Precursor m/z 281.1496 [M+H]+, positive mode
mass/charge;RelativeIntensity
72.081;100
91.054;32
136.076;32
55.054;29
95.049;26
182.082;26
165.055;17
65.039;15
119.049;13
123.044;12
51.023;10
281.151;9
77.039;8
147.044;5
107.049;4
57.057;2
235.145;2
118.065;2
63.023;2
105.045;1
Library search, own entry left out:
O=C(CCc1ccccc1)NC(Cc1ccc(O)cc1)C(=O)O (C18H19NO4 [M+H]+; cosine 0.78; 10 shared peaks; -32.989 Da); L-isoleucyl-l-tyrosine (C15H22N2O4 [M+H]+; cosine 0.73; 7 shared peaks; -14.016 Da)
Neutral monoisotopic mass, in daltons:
280.1423
Candidate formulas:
C14H20N2O4 (+0.1 ppm), C12H22F2N2OS (+0.8 ppm), C8H21N6O3P (+3.7 ppm); 9 CHNOPSFCl formulas within 5 ppm
What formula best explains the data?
C14H20N2O4
Ontology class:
Amino acids, peptides, and analogues
Structural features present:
carboxylic acid; amide; phenol; primary amine; benzene ring
Assigned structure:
CC(C)C(N)C(=O)NC(Cc1ccc(O)cc1)C(=O)O
Identity:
Val-Tyr
Instrument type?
Orbitrap ID-X, MSn scans merged into one pseudo-MS2
Which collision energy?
merged NCE 15/20/40/60
